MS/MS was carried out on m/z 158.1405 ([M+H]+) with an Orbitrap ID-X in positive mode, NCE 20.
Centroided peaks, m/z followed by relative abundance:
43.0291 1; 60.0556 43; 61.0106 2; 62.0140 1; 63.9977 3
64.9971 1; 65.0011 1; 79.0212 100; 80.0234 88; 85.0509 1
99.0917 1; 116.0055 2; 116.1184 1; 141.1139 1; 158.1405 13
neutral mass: 157.1327
formula: C6H15N5
rdbe: 2
class: Organic nitrogen compounds > Organonitrogen compounds > Guanidines
smiles: CCCCN=C(N)N=C(N)N
name: Buformin
